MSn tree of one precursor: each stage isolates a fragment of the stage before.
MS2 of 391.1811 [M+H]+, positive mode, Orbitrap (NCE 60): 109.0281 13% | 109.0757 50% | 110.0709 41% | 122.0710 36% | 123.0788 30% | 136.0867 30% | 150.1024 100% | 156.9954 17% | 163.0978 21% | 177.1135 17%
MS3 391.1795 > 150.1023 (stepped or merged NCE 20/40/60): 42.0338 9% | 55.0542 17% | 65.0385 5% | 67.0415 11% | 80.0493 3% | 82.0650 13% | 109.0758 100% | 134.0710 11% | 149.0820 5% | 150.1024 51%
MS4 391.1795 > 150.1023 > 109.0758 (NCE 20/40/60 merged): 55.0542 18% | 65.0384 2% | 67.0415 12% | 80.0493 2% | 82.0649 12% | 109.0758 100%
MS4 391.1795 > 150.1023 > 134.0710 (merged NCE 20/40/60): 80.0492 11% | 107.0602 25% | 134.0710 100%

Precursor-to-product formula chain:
C19H27N4O3S+ -(C11H15NO3S)-> C8H12N3+ -(C2H3N)-> C6H9N2+
C19H27N4O3S+ -(C11H15NO3S)-> C8H12N3+ -(CH4)-> C7H8N3+
Which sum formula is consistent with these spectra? C19H26N4O3S
Deduced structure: O(CCCC)c1ccc(S(=O)(=O)N2CCN(c3ncncc3C)CC2)cc1
